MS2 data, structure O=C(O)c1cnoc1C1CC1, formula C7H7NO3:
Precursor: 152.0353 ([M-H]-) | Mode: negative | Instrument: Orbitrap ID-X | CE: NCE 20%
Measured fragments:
(40.0188 0.12)
(41.0028 0.09)
(55.0184 0.03)
(65.9980 0.39)
(67.0057 0.02)
(67.0184 0.09)
(68.0135 0.02)
(108.0449 1.00)
